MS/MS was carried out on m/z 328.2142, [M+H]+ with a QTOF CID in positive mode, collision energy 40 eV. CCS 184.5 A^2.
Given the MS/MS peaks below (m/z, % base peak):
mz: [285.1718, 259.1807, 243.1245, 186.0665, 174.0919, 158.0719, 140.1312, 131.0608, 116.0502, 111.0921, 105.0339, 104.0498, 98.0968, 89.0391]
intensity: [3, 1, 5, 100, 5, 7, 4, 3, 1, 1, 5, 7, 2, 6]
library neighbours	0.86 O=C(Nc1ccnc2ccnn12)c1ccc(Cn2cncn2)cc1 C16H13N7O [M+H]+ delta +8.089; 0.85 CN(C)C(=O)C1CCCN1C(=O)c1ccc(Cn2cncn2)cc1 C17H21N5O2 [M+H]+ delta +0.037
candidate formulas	C18H25N5O (+3.1 ppm), C17H29NO5 (+7.2 ppm), C15H29N5OS (-7.2 ppm), C15H31F2NO2S (+7.8 ppm); 16 CHNOPSFCl formulas within 10 ppm
formula	C18H25N5O
precursor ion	C18H26N5O+
diagnostic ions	105.0339 = benzoyl
smiles	CCCN1CCCN(C(=O)c2ccc(Cn3cncn3)cc2)CC1
name	1-propyl-4-{4-[(1H-1,2,4-triazol-1-yl)methyl]benzoyl}-1,4-diazepane
